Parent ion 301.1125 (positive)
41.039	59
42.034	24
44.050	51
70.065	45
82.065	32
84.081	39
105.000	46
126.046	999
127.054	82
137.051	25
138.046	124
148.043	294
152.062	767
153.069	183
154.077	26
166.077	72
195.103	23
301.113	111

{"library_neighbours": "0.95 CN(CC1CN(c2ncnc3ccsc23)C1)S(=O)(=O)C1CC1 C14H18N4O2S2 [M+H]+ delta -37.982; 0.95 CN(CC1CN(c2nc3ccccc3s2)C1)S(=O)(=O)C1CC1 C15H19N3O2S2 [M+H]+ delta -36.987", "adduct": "[M+H]+", "formula": "C12H17FN4O2S", "fragments": "166.077 C8H9FN3+; 152.062 C7H7FN3+; 148.043 C5H10NO2S+; 138.046 C6H5FN3+; 126.046 C5H5FN3+; 105.000 C3H5O2S+; 44.050 C2H6N+; 41.039 C3H5+", "smiles": "CN(CC1CN(c2ncncc2F)C1)S(=O)(=O)C1CC1", "instrument": "Orbitrap ID-X", "collision_energy": "NCE 45"}
